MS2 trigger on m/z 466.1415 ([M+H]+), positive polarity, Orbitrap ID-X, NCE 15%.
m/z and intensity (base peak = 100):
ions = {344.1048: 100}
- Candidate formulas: C26H24ClNO5 (-0.2 ppm), C16H22ClF2N7O5 (+0.7 ppm), C13H23ClF3N7O6 (-1.8 ppm), C22H25FNO7P (-2.2 ppm), C21H24ClF4NO4 (+2.6 ppm); 146 CHNOPSFCl formulas within 5 ppm
- Neutral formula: C26H24ClNO5
- Identify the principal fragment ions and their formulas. 344.1048 C19H19ClNO3+
- What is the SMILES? CCOC(=O)C1=C(C)NC2=C(C(=O)CC(c3ccc(Cl)cc3)C2)C1c1ccc2c(c1)OCO2
